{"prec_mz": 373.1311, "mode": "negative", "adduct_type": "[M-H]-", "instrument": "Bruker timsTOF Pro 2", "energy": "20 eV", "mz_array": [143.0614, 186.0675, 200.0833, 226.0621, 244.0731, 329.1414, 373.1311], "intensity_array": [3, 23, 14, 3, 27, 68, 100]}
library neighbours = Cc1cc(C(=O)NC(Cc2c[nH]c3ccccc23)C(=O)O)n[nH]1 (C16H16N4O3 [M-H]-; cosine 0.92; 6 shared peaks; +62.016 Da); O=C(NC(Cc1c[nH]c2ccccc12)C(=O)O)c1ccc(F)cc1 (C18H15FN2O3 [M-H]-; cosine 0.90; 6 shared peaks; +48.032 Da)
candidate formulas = C14H23F4N2O3P (+0.4 ppm), C21H18N4O3 (+1.3 ppm), C12H24ClFN4O6 (+4.1 ppm), C18H28ClO4P (-8.0 ppm), C14H31O5PS2 (+8.9 ppm); 107 CHNOPSFCl formulas within 10 ppm
formula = C21H18N4O3
fragments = 329.1414 C20H17N4O-; 244.0731 C12H10N3O3-; 186.0675 C10H8N3O-
smiles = c1cccc2[nH]cc(CC(NC(=O)c3ccc(-n4cccn4)cc3)C(=O)O)c12
